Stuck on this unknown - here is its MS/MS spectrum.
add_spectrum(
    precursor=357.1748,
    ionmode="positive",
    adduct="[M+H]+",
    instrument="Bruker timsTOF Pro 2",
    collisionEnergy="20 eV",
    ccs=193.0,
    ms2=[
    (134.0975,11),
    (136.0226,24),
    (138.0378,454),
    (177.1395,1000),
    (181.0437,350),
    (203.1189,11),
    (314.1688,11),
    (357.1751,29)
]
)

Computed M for [M+H]+: 357.1748 - 1.0073 = 356.1675
Within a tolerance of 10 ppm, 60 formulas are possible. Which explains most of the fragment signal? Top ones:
C19H24N4OS +1.2 ppm, 100%
C11H20N10O4 +1.8 ppm, 100%
C16H25FN4O2S -2.0 ppm, 100%
C17H29N2O2PS -3.4 ppm, 100%
C16H22F2N4O3 +4.3 ppm, 100%
NOTE: C19H24N4OS and C11H20N10O4 tie on coverage -> reporting C19H24N4OS (+1.2 ppm, RDBE 10)
Sub-formulas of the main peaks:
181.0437 C8H9N2OS+, loss of C11H16N2
177.1395 C11H17N2+, loss of C8H8N2OS
138.0378 C7H8NS+, loss of C12H17N3O
Candidate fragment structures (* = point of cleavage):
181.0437 *C(=O)NC(c1nccs1)C1CC1
177.1395 *N1CCN(c2cccc(C)c2)CC1
138.0378 *C(c1nccs1)C1CC1
Match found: C19H24N4OS / Cc1cccc(N2CCN(C(=O)NC(c3nccs3)C3CC3)CC2)c1
